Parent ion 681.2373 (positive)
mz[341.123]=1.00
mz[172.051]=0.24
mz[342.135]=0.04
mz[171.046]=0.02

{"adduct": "[2M+H]+", "neutral_mass": "340.1147", "formula": "C15H15F3N4O2", "smiles": "O=C(c1cccc(-c2ncn[nH]2)c1)N1CCCC(O)(C(F)(F)F)C1", "instrument": "Bruker timsTOF Pro 2", "collision_energy": "40 eV", "ccs": "232.0"}
